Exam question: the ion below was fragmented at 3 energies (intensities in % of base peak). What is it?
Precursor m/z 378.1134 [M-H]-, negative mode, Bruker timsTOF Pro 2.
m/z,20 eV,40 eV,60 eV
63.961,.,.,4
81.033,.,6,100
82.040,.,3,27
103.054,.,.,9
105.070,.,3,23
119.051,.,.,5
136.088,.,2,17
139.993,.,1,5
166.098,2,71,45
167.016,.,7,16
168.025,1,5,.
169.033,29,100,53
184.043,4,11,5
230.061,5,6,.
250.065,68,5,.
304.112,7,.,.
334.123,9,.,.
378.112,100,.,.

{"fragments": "250.065 C11H12N3O2S-, 184.043 C8H10NO2S-, 169.033 C8H9O2S-, 167.016 C8H7O2S-, 166.098 C8H12N3O-, 136.088 C7H10N3-, 105.070 C8H9-, 82.040 C3H4N3-", "formula": "C17H21N3O5S", "name": "2-ethyl-5-{[1-(oxan-4-yl)-1H-pyrazol-3-yl]sulfamoyl}benzoic acid", "smiles": "O1CCC(n2ccc(NS(=O)(=O)c3ccc(CC)c(C(=O)O)c3)n2)CC1"}
